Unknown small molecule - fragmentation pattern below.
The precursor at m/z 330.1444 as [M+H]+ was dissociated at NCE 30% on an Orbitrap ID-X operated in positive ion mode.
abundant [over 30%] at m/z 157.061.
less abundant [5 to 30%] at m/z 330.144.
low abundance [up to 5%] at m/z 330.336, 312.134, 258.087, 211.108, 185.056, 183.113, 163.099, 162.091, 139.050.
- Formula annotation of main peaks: 139.050 C6H7N2O2+
- Proposed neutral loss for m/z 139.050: C11H13NO2
- MolecularFormula: C17H19N3O4
- Functional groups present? amide, methoxy, benzene ring, pyrimidine
- Connectivity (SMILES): CCC1CN(C(=O)c2nc(OC)cc(OC)n2)c2ccccc2O1
